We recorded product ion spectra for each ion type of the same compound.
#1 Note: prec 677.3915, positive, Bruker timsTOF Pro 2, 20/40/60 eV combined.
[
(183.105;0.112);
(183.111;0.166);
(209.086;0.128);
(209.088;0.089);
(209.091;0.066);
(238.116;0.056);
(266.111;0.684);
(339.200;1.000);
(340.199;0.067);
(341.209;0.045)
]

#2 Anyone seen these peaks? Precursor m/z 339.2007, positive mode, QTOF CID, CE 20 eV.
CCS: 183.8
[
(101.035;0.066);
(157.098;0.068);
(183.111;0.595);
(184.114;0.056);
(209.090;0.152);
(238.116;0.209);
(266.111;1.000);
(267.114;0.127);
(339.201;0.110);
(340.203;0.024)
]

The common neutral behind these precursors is 338.1921 from 677.3915 as [2M+H]+, 338.1934 from 339.2007 as [M+H]+.
Question: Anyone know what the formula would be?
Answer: C14H25F3N4O2
Question: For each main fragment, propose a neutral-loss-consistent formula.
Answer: from the [M+H]+ precursor, 266.111 C10H15F3N3O2+, 238.116 C9H15F3N3O+, 209.090 C8H12F3N2O+, 183.111 C7H14F3N2+, 157.098 C7H13N2O2+
Question: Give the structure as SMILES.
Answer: FC(F)(F)CN1CCN(C(=O)NCC(=O)NC(C)(C)C)CC1C
Question: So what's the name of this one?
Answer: N-tert-butyl-2-{[3-methyl-4-(2,2,2-trifluoroethyl)piperazine-1-carbonyl]amino}acetamide
